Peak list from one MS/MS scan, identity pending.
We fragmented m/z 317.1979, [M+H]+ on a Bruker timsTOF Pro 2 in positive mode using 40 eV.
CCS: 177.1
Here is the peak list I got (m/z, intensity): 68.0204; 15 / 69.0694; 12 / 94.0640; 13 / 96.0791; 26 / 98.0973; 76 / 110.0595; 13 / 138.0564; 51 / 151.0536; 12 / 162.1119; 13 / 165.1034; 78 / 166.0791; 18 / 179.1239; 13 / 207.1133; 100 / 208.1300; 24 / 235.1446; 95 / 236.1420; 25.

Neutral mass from [M+H]+: 317.1979 - 1.0073 = 316.1906 Da.
Of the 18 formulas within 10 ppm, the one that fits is C17H24N4O2 (+2.2 ppm, RDBE 8).
Can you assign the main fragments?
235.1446 C13H19N2O2+, loss of C4H6N2
207.1133 C11H15N2O2+, loss of C6H10N2
165.1034 C9H13N2O+, loss of C8H12N2O
138.0564 C7H8NO2+, loss of C10H17N3
110.0595 C6H8NO+, loss of C11H17N3O
98.0973 C6H12N+, loss of C11H13N3O2
94.0640 C6H8N+, loss of C11H17N3O2
69.0694 C5H9+, loss of C12H16N4O2
Suggested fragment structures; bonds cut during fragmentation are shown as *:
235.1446 *CC1CCCCN1C(=O)c1c(CC)noc1C
138.0564 *C(=O)c1c(CC)noc1C
110.0595 *c1c(CC)noc1C
98.0973 *CC1CCCCN1*
Top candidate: 1-(3-ethyl-5-methyl-1,2-oxazole-4-carbonyl)-2-[(4-methyl-1H-pyrazol-1-yl)methyl]piperidine, C17H24N4O2, SMILES CCc1noc(C)c1C(=O)N1CCCCC1Cn1cc(C)cn1
The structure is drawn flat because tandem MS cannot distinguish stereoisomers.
